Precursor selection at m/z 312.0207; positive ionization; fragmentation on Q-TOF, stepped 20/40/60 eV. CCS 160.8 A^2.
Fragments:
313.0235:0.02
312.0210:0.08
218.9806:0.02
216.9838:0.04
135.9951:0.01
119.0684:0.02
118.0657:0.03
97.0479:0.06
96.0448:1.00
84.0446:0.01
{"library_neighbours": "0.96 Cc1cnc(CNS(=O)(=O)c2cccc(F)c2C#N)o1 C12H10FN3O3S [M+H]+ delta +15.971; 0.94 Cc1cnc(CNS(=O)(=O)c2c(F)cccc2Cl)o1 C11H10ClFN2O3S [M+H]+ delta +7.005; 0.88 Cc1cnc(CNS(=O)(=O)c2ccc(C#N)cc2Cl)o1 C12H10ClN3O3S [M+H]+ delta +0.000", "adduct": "[M+H]+", "candidate_formulas": "C9H4F2N7O2P (+0.7 ppm), C12H10ClN3O3S (+0.9 ppm), C7H12F3NO5S2 (+8.1 ppm); 75 CHNOPSFCl formulas within 10 ppm", "formula": "C12H10ClN3O3S", "fragments": "216.9838 C7H6ClN2O2S+, 96.0448 C5H6NO+", "smiles": "Cc1cnc(CNS(=O)(=O)c2cccc(Cl)c2C#N)o1"}
